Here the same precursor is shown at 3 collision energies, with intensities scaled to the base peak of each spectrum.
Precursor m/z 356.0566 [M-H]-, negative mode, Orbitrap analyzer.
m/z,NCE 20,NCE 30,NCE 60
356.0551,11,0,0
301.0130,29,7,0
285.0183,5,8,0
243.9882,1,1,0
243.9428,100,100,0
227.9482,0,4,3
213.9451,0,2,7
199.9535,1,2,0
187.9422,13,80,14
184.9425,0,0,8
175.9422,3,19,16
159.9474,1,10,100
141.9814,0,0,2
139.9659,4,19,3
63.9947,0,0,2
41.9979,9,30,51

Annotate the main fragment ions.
41.9979 CNO-
What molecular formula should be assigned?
C15H17Cl2N3O3
Annotated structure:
c1(Cl)cc(C(=O)Nc2nonc2CC)cc(Cl)c1OCCCC
